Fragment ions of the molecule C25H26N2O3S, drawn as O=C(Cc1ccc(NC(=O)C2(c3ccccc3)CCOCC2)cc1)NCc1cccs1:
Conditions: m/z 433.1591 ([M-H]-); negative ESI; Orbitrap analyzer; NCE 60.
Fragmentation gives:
82.996, 2% = C4H3S- / 122.060, 10% = C7H8NO- / 132.044, 100% = C8H6NO- / 159.080, 7% = C11H11O-
